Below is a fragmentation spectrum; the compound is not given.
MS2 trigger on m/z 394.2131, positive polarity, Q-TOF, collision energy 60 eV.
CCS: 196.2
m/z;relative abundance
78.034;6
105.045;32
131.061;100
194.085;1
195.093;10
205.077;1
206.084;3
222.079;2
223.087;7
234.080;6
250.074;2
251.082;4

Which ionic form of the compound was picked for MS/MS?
[M+H]+
Elemental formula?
C23H27N3O3
SMILES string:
CCC1(CO)CCCN(C(=O)c2cccc(OCc3cn4ccccc4n3)c2)C1
